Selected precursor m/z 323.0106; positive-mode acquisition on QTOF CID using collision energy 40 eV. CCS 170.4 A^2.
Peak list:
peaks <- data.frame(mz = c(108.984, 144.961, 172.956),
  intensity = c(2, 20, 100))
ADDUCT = [M+H]+
FORMULA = C13H8Cl2N4O2
SMILES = O=C(Nc1nnc(-c2ccoc2)[nH]1)c1ccc(Cl)cc1Cl
NAME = 2,4-dichloro-N-[5-(furan-3-yl)-4H-1,2,4-triazol-3-yl]benzamide
